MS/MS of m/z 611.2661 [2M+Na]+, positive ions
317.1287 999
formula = C15H19FN2O3
precursor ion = C30H38F2N4NaO6+
instrument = Bruker timsTOF Pro 2
collision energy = 60 eV
ccs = 236.4
